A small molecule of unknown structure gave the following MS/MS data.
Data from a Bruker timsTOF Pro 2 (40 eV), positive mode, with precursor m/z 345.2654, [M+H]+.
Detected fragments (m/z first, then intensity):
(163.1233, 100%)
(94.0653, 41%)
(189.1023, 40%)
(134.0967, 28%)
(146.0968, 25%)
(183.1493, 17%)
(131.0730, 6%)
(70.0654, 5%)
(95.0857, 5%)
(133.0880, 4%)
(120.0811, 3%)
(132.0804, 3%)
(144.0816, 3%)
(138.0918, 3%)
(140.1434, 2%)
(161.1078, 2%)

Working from [M+H]+: M = 345.2654 - 1.0073 = 344.2581 Da.
A 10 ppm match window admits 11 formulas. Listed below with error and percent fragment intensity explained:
C20H32N4O +1.5 ppm, 100%
C17H33FN4O2 -1.8 ppm, 29%
C18H37N2O2P -3.3 ppm, 27%
C13H29FN10 +6.0 ppm, 88%
Of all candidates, C20H32N4O explains the product ions best (+1.5 ppm, RDBE 7).
Peak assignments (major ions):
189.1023 C11H13N2O+, loss of C9H20N2
183.1493 C10H19N2O+, loss of C10H14N2
163.1233 C10H15N2+, loss of C10H18N2O
146.0968 C10H12N+, loss of C10H21N3O
134.0967 C9H12N+, loss of C11H21N3O
131.0730 C9H9N+, loss of C11H24N3O
94.0653 C6H8N+, loss of C14H25N3O
Identified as N-{4-[(dimethylamino)methyl]cyclohexyl}-2-(6-methylpyridin-2-yl)pyrrolidine-1-carboxamide (C20H32N4O); SMILES: Cc1cccc(C2CCCN2C(=O)NC2CCC(CN(C)C)CC2)n1
